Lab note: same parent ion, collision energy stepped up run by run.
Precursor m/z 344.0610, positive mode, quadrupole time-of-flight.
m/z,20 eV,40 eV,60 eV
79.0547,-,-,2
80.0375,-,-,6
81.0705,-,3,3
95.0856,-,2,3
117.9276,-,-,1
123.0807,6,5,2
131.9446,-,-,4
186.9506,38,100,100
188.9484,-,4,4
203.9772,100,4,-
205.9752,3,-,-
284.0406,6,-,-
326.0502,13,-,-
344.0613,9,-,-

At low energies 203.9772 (C5H7BrN3O+) dominates the spectrum; 186.9506 (C5H4BrN2O+) does so at high energies.
Q: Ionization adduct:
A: [M+H]+
Q: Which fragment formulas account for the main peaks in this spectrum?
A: 326.0502 C13H17BrN3O2+; 203.9772 C5H7BrN3O+; 186.9506 C5H4BrN2O+
Q: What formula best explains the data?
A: C13H18BrN3O3
Q: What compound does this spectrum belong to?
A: 2-[1-(4-bromo-1-methyl-1H-pyrazole-3-amido)cyclohexyl]acetic acid
Q: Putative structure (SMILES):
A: Cn1cc(Br)c(C(=O)NC2(CC(=O)O)CCCCC2)n1
